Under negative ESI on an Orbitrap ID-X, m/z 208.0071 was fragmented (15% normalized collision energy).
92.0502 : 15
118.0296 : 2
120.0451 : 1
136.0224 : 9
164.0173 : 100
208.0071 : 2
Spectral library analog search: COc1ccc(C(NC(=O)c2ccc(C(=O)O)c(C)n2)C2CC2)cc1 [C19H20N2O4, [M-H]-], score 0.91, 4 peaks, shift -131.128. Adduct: [M-H]-. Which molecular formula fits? C9H7NO3S. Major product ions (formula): 164.0173 C8H6NOS-, 136.0224 C7H6NS-. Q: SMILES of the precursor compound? n1(CC(=O)O)sc(=O)c2ccccc21.
